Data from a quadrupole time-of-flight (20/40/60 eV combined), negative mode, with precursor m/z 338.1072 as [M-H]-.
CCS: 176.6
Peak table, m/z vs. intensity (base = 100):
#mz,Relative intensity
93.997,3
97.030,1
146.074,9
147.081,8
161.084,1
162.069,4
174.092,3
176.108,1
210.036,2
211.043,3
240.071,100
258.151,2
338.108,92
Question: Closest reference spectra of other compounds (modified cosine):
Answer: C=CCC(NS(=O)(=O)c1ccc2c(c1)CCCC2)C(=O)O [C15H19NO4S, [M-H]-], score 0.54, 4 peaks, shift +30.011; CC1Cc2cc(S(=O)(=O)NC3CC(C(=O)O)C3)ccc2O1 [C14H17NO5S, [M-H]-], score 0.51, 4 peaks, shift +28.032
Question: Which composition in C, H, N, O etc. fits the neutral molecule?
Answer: C16H21NO5S
Question: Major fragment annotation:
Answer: 240.071 C11H14NO3S-, 147.081 C10H11O-, 146.074 C10H10O-
Question: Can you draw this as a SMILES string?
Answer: CN(C1CC(C(=O)O)C1)S(=O)(=O)c1ccc2c(c1)CC(C)(C)O2
Question: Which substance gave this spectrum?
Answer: (1s,3s)-3-(N-methyl-2,2-dimethyl-2,3-dihydro-1-benzofuran-5-sulfonamido)cyclobutane-1-carboxylic acid
